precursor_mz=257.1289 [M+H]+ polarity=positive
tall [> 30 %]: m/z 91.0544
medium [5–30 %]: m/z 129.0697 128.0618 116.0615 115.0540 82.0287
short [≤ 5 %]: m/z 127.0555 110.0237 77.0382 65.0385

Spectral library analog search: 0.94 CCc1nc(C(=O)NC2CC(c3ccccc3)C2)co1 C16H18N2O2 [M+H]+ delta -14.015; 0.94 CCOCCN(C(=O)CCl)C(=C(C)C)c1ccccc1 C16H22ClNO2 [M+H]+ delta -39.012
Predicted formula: C15H16N2O2
Exercise: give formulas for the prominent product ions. 128.0618 C10H8+, 116.0615 C9H8+, 115.0540 C9H7+, 91.0544 C7H7+, 82.0287 C4H4NO+
The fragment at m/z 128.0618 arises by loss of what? C5H9N2O2
Diagnostic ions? 91.0544 = benzyl/tropylium; 77.0382 = phenyl
Resolved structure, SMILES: Cc1cc(C(=O)NC(c2ccccc2)C2CC2)on1
Instrument: Bruker timsTOF Pro 2
Which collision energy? 60 eV
CCS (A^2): 159.3
